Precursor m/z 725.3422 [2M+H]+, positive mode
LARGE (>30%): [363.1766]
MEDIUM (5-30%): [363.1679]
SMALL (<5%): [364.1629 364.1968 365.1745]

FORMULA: C19H26N2O3S
PRECURSOR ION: C38H53N4O6S2+
INSTRUMENT: Bruker timsTOF Pro 2
COLLISION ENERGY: 20 eV
CCS: 264.4
